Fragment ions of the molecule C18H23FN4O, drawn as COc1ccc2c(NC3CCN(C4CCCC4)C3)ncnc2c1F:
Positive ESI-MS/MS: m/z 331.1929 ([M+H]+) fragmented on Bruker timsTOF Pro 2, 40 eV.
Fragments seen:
179.0617:14;194.0734:20;203.0506:7;218.0734:100;234.1048:24;246.1048:78;263.1315:33;331.1943:19
